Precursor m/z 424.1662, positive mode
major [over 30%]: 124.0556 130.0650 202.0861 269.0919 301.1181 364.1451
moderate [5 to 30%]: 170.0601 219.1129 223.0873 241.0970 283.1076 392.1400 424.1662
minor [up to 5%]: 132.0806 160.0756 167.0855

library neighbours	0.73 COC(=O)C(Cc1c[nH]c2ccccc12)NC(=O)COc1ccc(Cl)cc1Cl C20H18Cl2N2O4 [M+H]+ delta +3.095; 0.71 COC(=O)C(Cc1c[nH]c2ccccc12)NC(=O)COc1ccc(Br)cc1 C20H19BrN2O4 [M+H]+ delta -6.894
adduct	[M+H]+
candidate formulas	C13H28F3N5O3S2 (+0.8 ppm), C23H22FN3O4 (-1.2 ppm), C23H25ClF3NO (+2.9 ppm), C13H23ClF5N7O (+3.9 ppm); 85 CHNOPSFCl formulas within 5 ppm
formula	C23H22FN3O4
fragments	364.1451 C21H19FN3O2+, 202.0861 C12H12NO2+, 130.0650 C9H8N+
diagnostic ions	130.0650 = indolylmethyl (quinolinium)
smiles	COC(=O)C(Cc1c[nH]c2ccccc12)NC(=O)C1CC(=O)N(c2ccccc2F)C1
name	EiM08-09419
instrument	Orbitrap ID-X
collision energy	NCE 20
